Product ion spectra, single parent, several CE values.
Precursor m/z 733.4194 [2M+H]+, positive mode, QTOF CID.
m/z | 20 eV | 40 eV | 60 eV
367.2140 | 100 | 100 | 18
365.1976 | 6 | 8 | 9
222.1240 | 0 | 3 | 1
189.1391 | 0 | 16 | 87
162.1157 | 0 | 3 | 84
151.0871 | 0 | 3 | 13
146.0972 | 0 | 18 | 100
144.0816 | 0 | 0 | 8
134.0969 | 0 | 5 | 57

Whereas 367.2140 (C21H27N4O2+) is the most intense fragment under gentle conditions, 146.0972 (C10H12N+) prevails under harsh ones.
formula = C21H26N4O2
smiles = CNC(=O)c1cccc(NC(=O)C(C)N2CCN(C)c3ccccc3C2)c1
